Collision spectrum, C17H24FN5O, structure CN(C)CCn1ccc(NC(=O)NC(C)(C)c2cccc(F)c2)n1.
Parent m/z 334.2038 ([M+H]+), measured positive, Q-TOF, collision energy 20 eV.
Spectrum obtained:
#mass|Relative intensity|annotation
198.1354|100|C8H16N5O+
334.2042|24|C17H25FN5O+
72.0810|15|C4H10N+
137.0763|10|C9H10F+
